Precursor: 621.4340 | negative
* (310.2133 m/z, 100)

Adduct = [2M-H]-
Formula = C16H29N3O3
Instrument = Bruker timsTOF Pro 2
Collision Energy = 20 eV
Ccs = 246.8
